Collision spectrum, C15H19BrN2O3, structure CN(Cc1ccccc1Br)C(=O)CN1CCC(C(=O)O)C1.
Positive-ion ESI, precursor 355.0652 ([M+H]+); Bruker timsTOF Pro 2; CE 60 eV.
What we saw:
abundant (>30%)	128.071 [C6H10NO2+]
less abundant (5-30%)	82.066 [C5H8N+] 110.061 [C6H8NO+]
low abundance (<5%)	70.066 [C4H8N+] 83.050 [C5H7O+] 168.966 [C7H6Br+]
CCS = 173.2
